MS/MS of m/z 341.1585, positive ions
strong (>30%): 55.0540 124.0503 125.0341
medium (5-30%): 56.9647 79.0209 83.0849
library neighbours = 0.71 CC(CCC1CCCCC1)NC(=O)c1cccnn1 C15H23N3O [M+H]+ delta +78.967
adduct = [M+Na]+
formula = C16H22N4O3
fragments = 125.0341 C5H5N2O2+; 124.0503 C5H6N3O+; 55.0540 C4H7+
smiles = COc1cc(C(=O)N2CCCC(C(=O)N3CCCC3)C2)ncn1
instrument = Orbitrap ID-X
collision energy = NCE 60
